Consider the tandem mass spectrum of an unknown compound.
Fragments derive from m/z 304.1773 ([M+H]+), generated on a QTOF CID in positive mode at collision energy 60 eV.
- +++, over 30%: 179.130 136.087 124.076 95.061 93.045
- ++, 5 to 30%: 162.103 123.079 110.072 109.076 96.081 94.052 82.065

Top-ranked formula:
C15H21N5O2
Tentative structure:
Cc1nccc(N2CCN(C(=O)C3CCC(=O)NC3)CC2)n1
What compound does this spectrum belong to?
5-[4-(2-methylpyrimidin-4-yl)piperazine-1-carbonyl]piperidin-2-one
